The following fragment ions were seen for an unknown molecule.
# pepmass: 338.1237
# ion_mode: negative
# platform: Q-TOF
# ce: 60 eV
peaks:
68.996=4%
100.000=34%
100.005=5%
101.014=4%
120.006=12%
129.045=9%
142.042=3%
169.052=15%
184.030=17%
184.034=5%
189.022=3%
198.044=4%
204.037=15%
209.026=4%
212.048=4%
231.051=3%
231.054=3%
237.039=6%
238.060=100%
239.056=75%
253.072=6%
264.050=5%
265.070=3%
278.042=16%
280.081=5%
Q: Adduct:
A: [M-H]-
Q: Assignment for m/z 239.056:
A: C10H6F3N4-
Q: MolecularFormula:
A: C15H16F3N5O
Q: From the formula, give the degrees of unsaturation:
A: 9
Q: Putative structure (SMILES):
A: CC(Nc1cc(C(F)(F)F)nc(-c2ccncc2)n1)C(=O)N(C)C
Q: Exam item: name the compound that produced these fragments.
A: N,N-dimethyl-2-{[2-(pyridin-4-yl)-6-(trifluoromethyl)pyrimidin-4-yl]amino}propanamide
